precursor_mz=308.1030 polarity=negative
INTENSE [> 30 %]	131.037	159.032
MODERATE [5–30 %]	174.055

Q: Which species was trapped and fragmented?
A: [M-H]-
Q: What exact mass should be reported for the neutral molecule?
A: 309.1113
Q: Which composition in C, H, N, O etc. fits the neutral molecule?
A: C17H15N3O3
Q: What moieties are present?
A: amide; methoxy; benzene ring; pyridine
Q: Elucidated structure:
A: COc1ccc(-c2cc(CNC(=O)c3ccncc3)no2)cc1
Q: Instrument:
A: Orbitrap ID-X
Q: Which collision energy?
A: NCE 60
